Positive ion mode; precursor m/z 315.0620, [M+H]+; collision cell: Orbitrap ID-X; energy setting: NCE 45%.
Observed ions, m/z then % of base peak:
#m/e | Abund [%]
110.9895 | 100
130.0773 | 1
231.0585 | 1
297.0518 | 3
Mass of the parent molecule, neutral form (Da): 314.0548. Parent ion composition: C16H15N2OS2+. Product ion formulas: 297.0518 C16H13N2S2+, 110.9895 C5H3OS+. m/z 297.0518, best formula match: C16H13N2S2+. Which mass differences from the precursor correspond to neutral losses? H2O (water) to 297.0518. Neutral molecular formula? C16H14N2OS2. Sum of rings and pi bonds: 11. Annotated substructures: amide, benzene ring, thiophene, thiazole. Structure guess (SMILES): Cc1ccc(C)c(-c2csc(NC(=O)c3cccs3)n2)c1.
